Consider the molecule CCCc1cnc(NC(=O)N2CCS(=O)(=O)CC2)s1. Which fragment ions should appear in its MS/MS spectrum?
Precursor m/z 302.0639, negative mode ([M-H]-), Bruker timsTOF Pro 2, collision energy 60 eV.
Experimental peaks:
strong (>30%): 97.994 [C3H2N2S-]
medium (5-30%): 63.963 [O2S-] 141.049 [C6H9N2S-]
weak (<5%): 65.014 [C3HN2-] 78.987 [CH3O2S-] 107.061 114.039 [C5H8NS-]
